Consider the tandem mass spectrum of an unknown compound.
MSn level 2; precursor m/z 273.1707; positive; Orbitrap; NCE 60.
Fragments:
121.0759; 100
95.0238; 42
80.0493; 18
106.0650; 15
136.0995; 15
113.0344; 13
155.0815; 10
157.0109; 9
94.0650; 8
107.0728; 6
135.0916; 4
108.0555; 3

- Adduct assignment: [M+H]+
- What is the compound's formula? C15H20N4O
- Any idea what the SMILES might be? CC(c1ccncc1)N(C)C(=O)c1ccn(C(C)C)n1
